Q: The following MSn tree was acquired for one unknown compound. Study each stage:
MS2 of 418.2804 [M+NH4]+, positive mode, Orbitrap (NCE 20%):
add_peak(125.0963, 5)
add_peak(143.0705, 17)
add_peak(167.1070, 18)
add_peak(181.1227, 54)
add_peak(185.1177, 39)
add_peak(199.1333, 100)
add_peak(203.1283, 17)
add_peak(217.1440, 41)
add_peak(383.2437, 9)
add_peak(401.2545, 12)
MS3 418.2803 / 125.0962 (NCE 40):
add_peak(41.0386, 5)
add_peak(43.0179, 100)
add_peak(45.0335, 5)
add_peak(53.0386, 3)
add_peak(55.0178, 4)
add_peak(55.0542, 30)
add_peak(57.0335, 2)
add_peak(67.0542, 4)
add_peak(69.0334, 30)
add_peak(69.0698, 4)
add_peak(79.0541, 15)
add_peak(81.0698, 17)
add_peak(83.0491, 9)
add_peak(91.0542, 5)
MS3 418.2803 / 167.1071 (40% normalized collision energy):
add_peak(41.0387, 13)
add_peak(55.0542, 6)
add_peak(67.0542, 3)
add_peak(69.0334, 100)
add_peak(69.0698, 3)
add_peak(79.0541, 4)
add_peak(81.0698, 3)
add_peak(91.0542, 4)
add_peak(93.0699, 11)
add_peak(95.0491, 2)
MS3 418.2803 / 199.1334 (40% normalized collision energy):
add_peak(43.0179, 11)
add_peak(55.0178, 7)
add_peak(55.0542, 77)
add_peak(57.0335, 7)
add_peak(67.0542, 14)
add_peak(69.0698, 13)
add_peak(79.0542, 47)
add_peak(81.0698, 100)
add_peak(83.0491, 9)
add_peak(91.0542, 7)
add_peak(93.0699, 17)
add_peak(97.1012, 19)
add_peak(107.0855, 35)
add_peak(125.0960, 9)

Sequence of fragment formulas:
C21H40NO7+, minus C13H27NO6 gives C8H13O+
C21H40NO7+, minus C11H25NO5 gives C10H15O2+
C21H40NO7+, minus C10H21NO4 gives C11H19O3+
formula	C21H36O7
class	Dicarboxylic acids and derivatives
np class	Polyketides / Polyethers / Macrotetrolides
name	Bonactin
smiles	CCC(O)CC1CCC(C(C)C(=O)OC(C)CC2CCC(C(C)C(=O)O)O2)O1
main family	Streptomycetaceae
